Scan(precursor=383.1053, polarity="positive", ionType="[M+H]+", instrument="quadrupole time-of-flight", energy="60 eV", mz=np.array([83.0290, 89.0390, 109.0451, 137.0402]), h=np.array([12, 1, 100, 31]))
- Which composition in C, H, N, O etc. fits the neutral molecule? C15H18F4N2O3S
- SMILES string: Cc1c(F)cccc1C(=O)N1CC(C(F)(F)F)C(S(=O)(=O)N(C)C)C1
- Annotated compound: (3S,4S)-1-(3-fluoro-2-methylbenzoyl)-N,N-dimethyl-4-(trifluoromethyl)pyrrolidine-3-sulfonamide
